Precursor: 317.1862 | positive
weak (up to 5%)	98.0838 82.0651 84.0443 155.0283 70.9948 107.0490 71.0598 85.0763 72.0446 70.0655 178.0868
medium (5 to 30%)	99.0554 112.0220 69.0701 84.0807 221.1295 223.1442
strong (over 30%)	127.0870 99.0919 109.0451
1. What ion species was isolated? [M+H]+
2. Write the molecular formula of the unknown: C18H24N2O3
3. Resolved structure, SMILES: O=C(CCC1CC1)N1CCCN(C(=O)Oc2ccccc2)CC1
4. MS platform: Bruker timsTOF Pro 2
5. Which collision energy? 40 eV
6. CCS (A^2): 169.1
